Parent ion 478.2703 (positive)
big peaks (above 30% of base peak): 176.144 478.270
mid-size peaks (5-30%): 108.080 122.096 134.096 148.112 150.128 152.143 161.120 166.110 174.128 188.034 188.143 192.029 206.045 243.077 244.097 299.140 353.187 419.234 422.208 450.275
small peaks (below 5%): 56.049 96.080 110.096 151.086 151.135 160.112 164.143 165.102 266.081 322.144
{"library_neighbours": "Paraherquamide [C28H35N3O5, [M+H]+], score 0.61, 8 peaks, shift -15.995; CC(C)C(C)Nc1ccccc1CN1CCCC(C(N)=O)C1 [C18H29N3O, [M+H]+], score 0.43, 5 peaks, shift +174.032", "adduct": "[M+H]+", "formula": "C28H35N3O4", "class": "Benzopyrans / 1-benzopyrans", "groups": "lactam, ketone, tertiary amine, benzene ring, piperidine, piperazine, pyrrolidine", "smiles": "CC1CCN2CC34CC5(C(=O)Nc6c5ccc5c6C(=O)CC(C)(C)O5)C(C)(C)C3CC12C(=O)N4C", "instrument": "Orbitrap ID-X", "collision_energy": "NCE 20/60/75 merged"}
